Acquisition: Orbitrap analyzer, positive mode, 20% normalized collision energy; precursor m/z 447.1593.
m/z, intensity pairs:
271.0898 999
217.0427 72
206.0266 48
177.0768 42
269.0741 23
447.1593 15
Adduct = [M+H]+
Formula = C23H22N6O2S
Smiles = Cn1cc(-c2cnc(OC3CCN(C(=O)c4nc(-c5ccccc5)cs4)CC3)nc2)cn1
